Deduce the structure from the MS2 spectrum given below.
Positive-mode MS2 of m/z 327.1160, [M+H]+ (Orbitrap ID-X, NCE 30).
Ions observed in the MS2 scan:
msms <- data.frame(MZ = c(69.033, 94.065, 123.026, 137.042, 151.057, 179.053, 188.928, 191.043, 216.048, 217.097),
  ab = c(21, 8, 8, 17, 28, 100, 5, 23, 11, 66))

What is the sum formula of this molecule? C18H18N2O2S
Substructure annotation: amide; lactam; thioether; benzene ring
Any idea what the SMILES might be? O=C1CN(C(=O)CCCSc2ccccc2)c2ccccc2N1
